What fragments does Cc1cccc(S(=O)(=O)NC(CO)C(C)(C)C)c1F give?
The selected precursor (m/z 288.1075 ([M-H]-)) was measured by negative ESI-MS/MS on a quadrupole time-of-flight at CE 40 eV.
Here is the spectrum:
[
[89.0404, 18]
[91.0551, 14] = C7H7-
[106.0431, 41]
[107.0508, 42]
[109.0463, 83] = C7H6F-
[120.0462, 10]
[122.0376, 55]
[125.0406, 16]
[155.0177, 100] = C7H7O2S-
[168.0122, 15] = C7H6NO2S-
[171.0119, 16]
[173.0084, 11] = C7H6FO2S-
]
CCS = 160.8
